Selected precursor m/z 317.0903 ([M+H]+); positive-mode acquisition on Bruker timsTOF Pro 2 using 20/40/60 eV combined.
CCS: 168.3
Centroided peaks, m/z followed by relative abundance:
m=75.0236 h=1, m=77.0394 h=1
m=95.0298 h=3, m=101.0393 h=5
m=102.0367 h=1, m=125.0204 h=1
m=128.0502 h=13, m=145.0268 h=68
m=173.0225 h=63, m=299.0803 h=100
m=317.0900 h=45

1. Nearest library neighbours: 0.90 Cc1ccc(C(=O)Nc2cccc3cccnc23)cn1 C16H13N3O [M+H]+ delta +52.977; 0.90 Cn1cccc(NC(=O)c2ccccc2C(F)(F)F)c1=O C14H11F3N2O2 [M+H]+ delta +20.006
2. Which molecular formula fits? C17H11F3N2O
3. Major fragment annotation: 299.0803 C17H10F3N2+; 173.0225 C8H4F3O+; 145.0268 C7H4F3+
4. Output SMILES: O=C(Nc1cccc2cccnc12)c1cccc(C(F)(F)F)c1
5. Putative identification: N-(quinolin-8-yl)-3-(trifluoromethyl)benzamide
